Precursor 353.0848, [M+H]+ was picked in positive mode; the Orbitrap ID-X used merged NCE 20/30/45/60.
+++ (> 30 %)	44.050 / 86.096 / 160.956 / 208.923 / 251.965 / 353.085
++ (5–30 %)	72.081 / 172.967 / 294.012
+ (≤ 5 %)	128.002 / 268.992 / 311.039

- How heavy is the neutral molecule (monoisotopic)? 352.0779
- Which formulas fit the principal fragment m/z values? 251.965 C8H8Cl2NO2S+; 208.923 C6H3Cl2O2S+; 86.096 C5H12N+; 72.081 C4H10N+; 44.050 C2H6N+
- Precursor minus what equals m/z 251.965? C6H15N
- Identify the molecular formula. C14H22Cl2N2O2S
- Total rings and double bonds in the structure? 4
- What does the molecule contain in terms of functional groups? secondary amine, sulfonamide, benzene ring, aryl chloride
- Please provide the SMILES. CC(C)NCCN(C(C)C)S(=O)(=O)c1ccc(Cl)cc1Cl
